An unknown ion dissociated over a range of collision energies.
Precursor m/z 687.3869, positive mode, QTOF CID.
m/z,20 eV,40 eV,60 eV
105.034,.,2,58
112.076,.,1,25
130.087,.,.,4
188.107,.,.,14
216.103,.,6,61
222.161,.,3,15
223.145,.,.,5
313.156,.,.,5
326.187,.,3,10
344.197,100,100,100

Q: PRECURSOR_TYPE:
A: [2M+H]+
Q: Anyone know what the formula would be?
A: C19H25N3O3
Q: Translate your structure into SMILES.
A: CN1CC(NC(=O)C2CCCN(C(=O)c3ccccc3)C2)CCC1=O
